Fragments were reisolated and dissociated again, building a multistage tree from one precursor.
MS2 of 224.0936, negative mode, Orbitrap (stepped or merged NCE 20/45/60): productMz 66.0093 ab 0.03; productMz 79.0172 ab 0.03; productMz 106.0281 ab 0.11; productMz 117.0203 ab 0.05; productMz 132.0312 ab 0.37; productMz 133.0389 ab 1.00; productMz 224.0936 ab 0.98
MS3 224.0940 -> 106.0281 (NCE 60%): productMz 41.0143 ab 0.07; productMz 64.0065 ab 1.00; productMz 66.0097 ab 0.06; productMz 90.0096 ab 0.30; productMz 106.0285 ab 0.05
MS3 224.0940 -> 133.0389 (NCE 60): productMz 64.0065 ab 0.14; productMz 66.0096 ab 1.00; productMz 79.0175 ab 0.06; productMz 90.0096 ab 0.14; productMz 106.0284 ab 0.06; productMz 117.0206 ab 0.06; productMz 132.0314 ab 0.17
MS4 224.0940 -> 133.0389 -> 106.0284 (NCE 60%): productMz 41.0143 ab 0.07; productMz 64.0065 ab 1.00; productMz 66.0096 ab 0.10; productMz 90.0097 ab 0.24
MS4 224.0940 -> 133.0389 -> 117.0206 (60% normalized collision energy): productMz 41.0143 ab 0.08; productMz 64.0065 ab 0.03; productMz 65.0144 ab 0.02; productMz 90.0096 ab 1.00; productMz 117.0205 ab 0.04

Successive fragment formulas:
C12H10N5- -(C7H7)-> C5H3N5- -(CHN)-> C4H2N4-
C12H10N5- -(C7H7)-> C5H3N5- -(H2N)-> C5HN4-
Adduct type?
[M-H]-
Deduce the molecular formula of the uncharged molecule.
C12H11N5
Write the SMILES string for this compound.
n1cnc2nc[nH]c2c1NCc1ccccc1
So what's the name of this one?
6-Benzylaminopurine
